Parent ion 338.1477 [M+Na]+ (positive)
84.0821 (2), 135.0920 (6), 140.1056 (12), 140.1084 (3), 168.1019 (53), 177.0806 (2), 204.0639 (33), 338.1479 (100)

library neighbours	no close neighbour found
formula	C17H21N3O3
fragments	204.0639 C9H11NNaO3+, 168.1019 C9H14NO2+, 135.0920 C8H11N2+
rdbe	9
name	2-(4-methoxyphenoxy)-N-(1-methyl-4,5,6,7-tetrahydro-1H-indazol-4-yl)acetamide
smiles	COc1ccc(OCC(=O)NC2CCCc3c2cnn3C)cc1
instrument	Bruker timsTOF Pro 2
collision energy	20 eV
ccs	179.6
